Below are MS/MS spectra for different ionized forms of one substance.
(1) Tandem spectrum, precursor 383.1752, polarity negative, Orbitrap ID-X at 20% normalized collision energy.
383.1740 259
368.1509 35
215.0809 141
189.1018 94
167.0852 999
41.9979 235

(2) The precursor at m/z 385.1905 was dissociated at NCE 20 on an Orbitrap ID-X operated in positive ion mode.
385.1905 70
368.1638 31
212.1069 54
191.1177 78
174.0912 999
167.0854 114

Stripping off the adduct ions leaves 384.1825 from 383.1752 as [M-H]-, 384.1832 from 385.1905 as [M+H]+.
FORMULA: C25H24N2O2
FRAGMENTS: from the [M+H]+ precursor, 368.1638 C25H22NO2+, 212.1069 C14H14NO+, 191.1177 C11H15N2O+, 174.0912 C11H12NO+, 167.0854 C13H11+
CLASS: Benzenoids > Benzene and substituted derivatives > Diphenylmethanes
SMILES: c1(CCNC(=O)C(c2ccccc2)c2ccccc2)c[nH]c2ccc(OC)cc12
